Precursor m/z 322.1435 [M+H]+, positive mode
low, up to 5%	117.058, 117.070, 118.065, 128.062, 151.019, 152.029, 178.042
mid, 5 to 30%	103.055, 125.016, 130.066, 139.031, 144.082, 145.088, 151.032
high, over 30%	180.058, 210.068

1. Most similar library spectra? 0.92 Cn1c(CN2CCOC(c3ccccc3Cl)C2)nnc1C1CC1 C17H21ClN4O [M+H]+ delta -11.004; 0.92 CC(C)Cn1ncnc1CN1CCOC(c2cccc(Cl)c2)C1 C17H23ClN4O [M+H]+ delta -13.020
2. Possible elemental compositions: C15H20ClN5O (+1.8 ppm), C13H19N7OS (-3.0 ppm), C13H16FN7O2 (+4.0 ppm), C12H23F4NO2S (-7.3 ppm), C10H22F3N3O3S (+8.8 ppm); 39 CHNOPSFCl formulas within 10 ppm
3. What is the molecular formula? C15H20ClN5O
4. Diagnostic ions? 125.016 = chlorobenzyl
5. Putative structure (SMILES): CCCn1nnnc1CN1CCOC(c2ccccc2Cl)C1
6. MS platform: Bruker timsTOF Pro 2
7. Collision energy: 40 eV
8. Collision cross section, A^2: 177.1
